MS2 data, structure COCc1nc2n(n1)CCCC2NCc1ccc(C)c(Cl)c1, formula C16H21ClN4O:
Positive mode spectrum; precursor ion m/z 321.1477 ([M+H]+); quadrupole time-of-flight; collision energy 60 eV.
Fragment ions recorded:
m/z 68.0492:0.03, 70.0655:0.02, 77.0387:0.43, 82.0399:0.05, 102.0461:0.06, 103.0543:0.68, 104.0618:0.23, 108.0557:0.06, 134.0712:0.04, 135.0789:0.06, 136.0871:0.17, 139.0311:1.00
Ion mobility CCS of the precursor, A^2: 168.5
